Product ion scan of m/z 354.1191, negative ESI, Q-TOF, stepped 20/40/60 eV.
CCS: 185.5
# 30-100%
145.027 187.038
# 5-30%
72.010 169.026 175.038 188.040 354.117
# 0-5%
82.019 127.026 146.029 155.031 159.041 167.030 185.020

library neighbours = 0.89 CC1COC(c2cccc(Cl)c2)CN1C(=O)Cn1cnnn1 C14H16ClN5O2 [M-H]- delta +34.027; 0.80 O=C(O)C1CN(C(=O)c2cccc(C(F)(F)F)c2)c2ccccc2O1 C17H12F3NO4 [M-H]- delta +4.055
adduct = [M-H]-
formula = C15H16F3N5O2
fragments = 187.038 C9H6F3O-, 175.038 C8H6F3O-, 169.026 C9H4F3-, 145.027 C7H4F3-
rdbe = 9
smiles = FC(F)(F)c1cccc(C2CN(C(=O)Cn3cnnn3)C(C)CO2)c1
